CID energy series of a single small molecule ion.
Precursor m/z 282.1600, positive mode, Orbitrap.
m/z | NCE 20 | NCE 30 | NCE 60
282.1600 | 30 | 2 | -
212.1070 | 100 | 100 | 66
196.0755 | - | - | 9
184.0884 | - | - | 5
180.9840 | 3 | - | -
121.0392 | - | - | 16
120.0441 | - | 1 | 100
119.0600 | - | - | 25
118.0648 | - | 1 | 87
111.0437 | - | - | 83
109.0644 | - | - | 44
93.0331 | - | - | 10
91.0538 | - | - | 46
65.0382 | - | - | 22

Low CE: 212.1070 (C14H14NO+) most intense. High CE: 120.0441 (C7H6NO+) most intense.
Identify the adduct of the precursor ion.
[M+H]+
Q: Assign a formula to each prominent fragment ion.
212.1070 C14H14NO+; 120.0441 C7H6NO+; 119.0600 C7H7N2+; 118.0648 C8H8N+; 91.0538 C7H7+; 65.0382 C5H5+
Provide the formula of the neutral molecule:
C17H19N3O
Structure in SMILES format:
Cc1ccc(N(CC2=NCCN2)c2cccc(O)c2)cc1
Chemical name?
phentolamine
